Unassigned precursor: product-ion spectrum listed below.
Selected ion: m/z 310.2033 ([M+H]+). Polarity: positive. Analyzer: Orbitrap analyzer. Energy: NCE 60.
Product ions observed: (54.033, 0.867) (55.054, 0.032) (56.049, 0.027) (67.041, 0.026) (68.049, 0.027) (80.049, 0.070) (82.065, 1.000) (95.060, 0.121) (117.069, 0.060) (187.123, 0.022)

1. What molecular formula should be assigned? C18H23N5
2. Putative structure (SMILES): C(CN1CC(n2c(C(C)C)nc3ccccc32)C1)n1cccn1
